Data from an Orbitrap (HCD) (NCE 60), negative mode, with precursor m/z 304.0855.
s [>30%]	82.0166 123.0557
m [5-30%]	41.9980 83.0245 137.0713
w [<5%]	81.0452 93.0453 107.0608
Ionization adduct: [M-H]-. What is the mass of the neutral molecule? 305.0931. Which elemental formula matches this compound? C15H16ClN3O2. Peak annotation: 123.0557 C6H7N2O-, 107.0608 C6H7N2-, 41.9980 CNO-. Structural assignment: c1(=O)c(C)c(C)ncn1CC(=O)Nc1ccc(C)c(Cl)c1.
